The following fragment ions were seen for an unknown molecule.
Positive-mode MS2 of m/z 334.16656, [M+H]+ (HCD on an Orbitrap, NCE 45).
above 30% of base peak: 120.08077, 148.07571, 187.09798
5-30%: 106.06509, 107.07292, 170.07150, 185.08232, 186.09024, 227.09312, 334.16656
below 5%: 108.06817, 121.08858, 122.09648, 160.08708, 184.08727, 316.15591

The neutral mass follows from [M+H]+ as 334.16656 - 1.0073 = 333.1593 Da.
For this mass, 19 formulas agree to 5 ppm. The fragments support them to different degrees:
C19H19N5O +1.0 ppm, 100%
C16H20FN5O2 -2.5 ppm, 100%
C11H23N7O3S +2.9 ppm, 65%
C17H24N3O2P -4.0 ppm, 67%
C18H24ClN3O -4.5 ppm, 67%
Parsimony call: C19H19N5O (+1.0 ppm, RDBE 13) beats C16H20FN5O2, which covers the fragments equally but needs more heteroatom kinds.
Assigned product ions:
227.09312 C12H11N4O+, loss of C7H9N
187.09798 C10H11N4+, loss of C9H9NO
185.08232 C10H9N4+, loss of C9H11NO
170.07150 C10H8N3+, loss of C9H12N2O
148.07571 C9H10NO+, loss of C10H10N4
120.08077 C8H10N+, loss of C11H10N4O
108.06817 C6H8N2+, loss of C13H12N3O
107.07292 C7H9N+, loss of C12H11N4O
106.06509 C7H8N+, loss of C12H12N4O
This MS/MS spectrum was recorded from Cc1cncc(CCC(=O)Nc2ccc(Nc3ncccn3)cc2)c1, which has the formula C19H19N5O.
